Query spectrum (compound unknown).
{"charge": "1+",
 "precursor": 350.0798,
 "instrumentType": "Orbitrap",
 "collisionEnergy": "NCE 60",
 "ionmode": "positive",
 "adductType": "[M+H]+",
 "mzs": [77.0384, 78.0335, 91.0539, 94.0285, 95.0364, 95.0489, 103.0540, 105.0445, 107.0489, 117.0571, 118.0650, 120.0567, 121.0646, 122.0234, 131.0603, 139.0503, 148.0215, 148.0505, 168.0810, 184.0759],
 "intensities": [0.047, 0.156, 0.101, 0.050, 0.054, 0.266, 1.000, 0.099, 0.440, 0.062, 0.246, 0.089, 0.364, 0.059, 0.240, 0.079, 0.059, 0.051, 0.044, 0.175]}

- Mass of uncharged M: 349.0732
- Proposed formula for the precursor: C15H16N3O5S+
- Which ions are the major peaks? 131.0603 C8H7N2+; 118.0650 C8H8N+; 103.0540 C8H7+; 91.0539 C7H7+; 78.0335 C5H4N+
- Composition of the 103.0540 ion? C8H7+
- Which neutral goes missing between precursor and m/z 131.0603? C7H9NO5S
- Any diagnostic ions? 91.0539 = benzyl/tropylium, 77.0384 = phenyl
- Based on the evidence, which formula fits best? C15H15N3O5S
- IHD? 10
- What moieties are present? carboxylic acid, amide, sulfonamide, benzene ring, pyridine
- In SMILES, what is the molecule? NS(=O)(=O)c1ccc(CCNC(=O)c2ccnc(C(=O)O)c2)cc1
